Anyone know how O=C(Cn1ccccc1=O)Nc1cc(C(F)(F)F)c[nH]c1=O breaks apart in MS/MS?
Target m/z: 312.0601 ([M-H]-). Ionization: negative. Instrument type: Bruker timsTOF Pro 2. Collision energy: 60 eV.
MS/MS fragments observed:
strong (>30%): 157.0218
medium (5-30%): 89.0143 89.9985 117.0092 137.0152 177.0277
weak (<5%): 94.0291 102.0158 130.0108 183.0020
CCS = 166.3
